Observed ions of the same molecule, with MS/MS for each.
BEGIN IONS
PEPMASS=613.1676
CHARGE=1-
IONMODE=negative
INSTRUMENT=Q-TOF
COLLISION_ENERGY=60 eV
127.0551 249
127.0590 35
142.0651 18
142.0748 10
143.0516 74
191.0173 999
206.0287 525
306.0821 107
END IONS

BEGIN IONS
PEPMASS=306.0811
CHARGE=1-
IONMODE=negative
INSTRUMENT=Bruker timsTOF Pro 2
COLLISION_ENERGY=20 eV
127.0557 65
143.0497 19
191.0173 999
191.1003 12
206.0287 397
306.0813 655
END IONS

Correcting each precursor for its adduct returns 307.0874 from 613.1676 as [2M-H]-; 307.0884 from 306.0811 as [M-H]-.
Molecular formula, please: C15H17NO4S
Note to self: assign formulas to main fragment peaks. from the [M-H]- precursor, 206.0287 C10H8NO2S-, 191.0173 C10H7O2S-, 127.0557 C10H7-
SMILES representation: CC(C)C(NS(=O)(=O)c1ccc2ccccc2c1)C(=O)O
